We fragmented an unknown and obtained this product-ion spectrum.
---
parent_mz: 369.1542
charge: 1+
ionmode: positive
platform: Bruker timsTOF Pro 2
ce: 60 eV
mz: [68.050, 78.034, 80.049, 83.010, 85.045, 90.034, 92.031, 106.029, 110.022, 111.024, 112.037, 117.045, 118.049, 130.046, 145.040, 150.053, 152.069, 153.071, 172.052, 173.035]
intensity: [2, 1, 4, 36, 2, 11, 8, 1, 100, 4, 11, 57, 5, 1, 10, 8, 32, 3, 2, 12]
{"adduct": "[M+H]+", "formula": "C17H19F3N4O2", "smiles": "CCN(C(=O)c1coc(-c2cccnc2)n1)C1CCN(CC(F)(F)F)C1", "name": "N-ethyl-2-(pyridin-3-yl)-N-[1-(2,2,2-trifluoroethyl)pyrrolidin-3-yl]-1,3-oxazole-4-carboxamide"}
